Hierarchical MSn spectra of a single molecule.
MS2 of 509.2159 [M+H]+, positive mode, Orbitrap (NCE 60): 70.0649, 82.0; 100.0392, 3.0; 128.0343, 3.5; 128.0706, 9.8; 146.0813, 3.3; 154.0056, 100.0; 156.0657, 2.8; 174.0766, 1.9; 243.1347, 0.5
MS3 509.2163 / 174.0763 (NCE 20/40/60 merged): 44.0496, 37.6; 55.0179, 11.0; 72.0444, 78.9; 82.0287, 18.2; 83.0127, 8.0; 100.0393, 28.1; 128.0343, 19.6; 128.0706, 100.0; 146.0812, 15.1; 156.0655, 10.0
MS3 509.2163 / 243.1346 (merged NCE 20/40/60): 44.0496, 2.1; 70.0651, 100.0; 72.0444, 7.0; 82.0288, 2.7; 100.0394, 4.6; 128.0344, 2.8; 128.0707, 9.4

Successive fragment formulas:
C24H34ClN4O6+, minus C17H22ClN3O2 gives C7H12NO4+
C24H34ClN4O6+, minus C13H15ClN2O2 gives C11H19N2O4+
{"formula": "C24H33ClN4O6", "class": "Amino acids, peptides, and analogues", "name": "Belnacasan", "smiles": "Nc1ccc(C(=O)NC(C(=O)N2CCCC2C(=O)NC2CC(=O)OC2OCC)C(C)(C)C)cc1Cl"}
